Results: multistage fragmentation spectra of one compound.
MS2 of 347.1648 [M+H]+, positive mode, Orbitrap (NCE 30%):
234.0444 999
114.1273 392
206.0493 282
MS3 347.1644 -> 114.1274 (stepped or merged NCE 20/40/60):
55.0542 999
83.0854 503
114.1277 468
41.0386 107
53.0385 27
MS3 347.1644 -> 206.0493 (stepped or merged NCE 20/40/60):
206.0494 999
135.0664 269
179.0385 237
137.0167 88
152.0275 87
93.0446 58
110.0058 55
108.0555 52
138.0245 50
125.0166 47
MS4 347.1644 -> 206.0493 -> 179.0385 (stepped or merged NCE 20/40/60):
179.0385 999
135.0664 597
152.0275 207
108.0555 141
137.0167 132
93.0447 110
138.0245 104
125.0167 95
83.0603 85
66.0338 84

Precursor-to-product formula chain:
C16H23N6OS+ -(C9H7N5OS)-> C7H16N+
C16H23N6OS+ -(C8H15NO)-> C8H8N5S+ -(CHN)-> C7H7N4S+
Give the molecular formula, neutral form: C16H22N6OS. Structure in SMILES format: CN(C1CCCCC1)C(c1cnn(C)c1)c1sc2ncnn2c1O.
